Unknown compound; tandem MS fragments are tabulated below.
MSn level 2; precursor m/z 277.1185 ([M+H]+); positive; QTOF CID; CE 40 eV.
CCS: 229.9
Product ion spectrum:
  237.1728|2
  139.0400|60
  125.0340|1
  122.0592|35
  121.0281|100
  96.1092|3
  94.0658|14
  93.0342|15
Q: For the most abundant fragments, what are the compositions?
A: 139.0400 C7H7O3+, 122.0592 C7H8NO+, 121.0281 C7H5O2+
Q: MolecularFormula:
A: C14H16N2O4
Q: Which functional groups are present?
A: carboxylic acid; amide; furan
Q: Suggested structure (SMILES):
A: Cc1oc(CNC(=O)c2ccc(C)n2C)cc1C(=O)O
